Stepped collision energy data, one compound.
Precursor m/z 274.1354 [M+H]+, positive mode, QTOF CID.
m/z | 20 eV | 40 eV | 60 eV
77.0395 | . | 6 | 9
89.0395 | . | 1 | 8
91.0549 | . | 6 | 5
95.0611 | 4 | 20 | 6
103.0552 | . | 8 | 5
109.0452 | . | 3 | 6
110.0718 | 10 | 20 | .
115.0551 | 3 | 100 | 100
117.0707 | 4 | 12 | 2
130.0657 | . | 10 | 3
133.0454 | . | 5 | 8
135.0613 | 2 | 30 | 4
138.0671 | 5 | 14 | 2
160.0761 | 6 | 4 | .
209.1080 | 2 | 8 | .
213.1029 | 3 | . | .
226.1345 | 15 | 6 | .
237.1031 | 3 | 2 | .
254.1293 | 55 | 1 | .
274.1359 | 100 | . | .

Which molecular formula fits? C15H16FN3O
Structure, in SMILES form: Cc1n[nH]c(C)c1NC(=O)C1CC1(F)c1ccccc1
